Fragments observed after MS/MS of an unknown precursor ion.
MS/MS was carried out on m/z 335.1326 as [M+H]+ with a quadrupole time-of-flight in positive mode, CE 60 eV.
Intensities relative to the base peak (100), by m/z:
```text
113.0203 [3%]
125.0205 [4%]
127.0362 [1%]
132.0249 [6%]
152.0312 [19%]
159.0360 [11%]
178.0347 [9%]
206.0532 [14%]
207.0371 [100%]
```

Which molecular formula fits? C16H16F2N4O2
Functional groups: amide, lactam, benzene ring, pyrazole, aryl fluoride
Give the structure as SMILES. CC1C(=O)NCCCN1C(=O)c1ccn(-c2cc(F)cc(F)c2)n1
State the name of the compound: (3S)-4-[1-(3,5-difluorophenyl)-1H-pyrazole-3-carbonyl]-3-methyl-1,4-diazepan-2-one
